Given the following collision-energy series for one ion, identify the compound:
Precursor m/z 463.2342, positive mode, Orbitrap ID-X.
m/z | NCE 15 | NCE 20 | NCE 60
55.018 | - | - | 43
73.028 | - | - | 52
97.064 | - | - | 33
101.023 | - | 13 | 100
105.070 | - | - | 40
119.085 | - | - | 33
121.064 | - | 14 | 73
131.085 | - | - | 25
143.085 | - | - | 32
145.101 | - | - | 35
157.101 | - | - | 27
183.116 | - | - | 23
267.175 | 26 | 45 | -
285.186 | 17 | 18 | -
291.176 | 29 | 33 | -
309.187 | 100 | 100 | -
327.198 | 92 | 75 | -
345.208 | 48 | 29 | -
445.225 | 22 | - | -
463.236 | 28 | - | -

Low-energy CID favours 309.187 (C21H25O2+), whereas high-energy CID favours 101.023 (C4H5O3+).
- Adduct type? [M+H]+
- Which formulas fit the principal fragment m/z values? 445.225 C25H33O7+, 345.208 C21H29O4+, 327.198 C21H27O3+, 309.187 C21H25O2+, 291.176 C21H23O+, 285.186 C19H25O2+, 267.175 C19H23O+, 183.116 C14H15+
- Formula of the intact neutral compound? C25H34O8
- Ontology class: Pregnane steroids
- Structure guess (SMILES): CC12CCC(=O)C=C1CCC1C2C(O)CC2(C)C1CCC2(O)C(=O)COC(=O)CCC(=O)O
- Best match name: hydrocortisone hemisuccinate
